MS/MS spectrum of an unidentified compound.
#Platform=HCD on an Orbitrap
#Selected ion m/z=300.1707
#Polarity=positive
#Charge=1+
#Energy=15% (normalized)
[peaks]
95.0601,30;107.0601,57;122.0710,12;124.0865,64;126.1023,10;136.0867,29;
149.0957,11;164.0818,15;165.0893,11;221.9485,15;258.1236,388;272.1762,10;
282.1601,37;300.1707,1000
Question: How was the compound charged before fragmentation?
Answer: [M+H]+
Question: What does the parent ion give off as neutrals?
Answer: C3H6 (propene) to 258.1236
Question: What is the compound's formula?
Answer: C17H21N3O2
Question: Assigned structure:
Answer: CC(C)c1ccccc1OCC(=O)N1CCc2[nH]ncc2C1
